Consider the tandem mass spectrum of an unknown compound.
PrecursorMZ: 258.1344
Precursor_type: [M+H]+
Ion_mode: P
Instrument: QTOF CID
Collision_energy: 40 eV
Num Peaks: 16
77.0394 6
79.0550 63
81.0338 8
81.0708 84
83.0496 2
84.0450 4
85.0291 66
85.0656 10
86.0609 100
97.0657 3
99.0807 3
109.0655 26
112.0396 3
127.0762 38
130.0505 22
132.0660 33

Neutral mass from [M+H]+: 258.1344 - 1.0073 = 257.1271 Da.
Accurate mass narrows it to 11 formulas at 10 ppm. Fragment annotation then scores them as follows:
C12H19NO5 +3.1 ppm, 100%
C10H16FN5O2 -6.5 ppm, 88%
C11H20N3O2P -8.5 ppm, 88%
In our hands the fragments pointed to C12H19NO5: +3.1 ppm, RDBE 4.
Peak-by-peak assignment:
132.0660 C5H10NO3+, loss of C7H10O2
127.0762 C7H11O2+, loss of C5H9NO3
109.0655 C7H9O+, loss of C5H11NO4
86.0609 C4H8NO+, loss of C8H12O4
85.0291 C4H5O2+, loss of C8H15NO3
81.0708 C6H9+, loss of C6H11NO5
79.0550 C6H7+, loss of C6H13NO5
Pieces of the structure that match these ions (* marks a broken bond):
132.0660 *N1CCOC(C(=O)O)C1
127.0762 *C(=O)CCC1CCCO1
86.0609 *C1CN(*)CCO1
Everything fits O=C(O)C1CN(C(=O)CCC2CCCO2)CCO1, a C12H19NO5 molecule.
